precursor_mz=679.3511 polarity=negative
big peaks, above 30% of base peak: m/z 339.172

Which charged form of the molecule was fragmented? [2M-H]-. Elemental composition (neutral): C20H24N2O3. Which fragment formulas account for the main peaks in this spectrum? 339.172 C20H23N2O3-. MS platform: Bruker timsTOF Pro 2. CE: 20 eV. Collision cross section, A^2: 273.6.
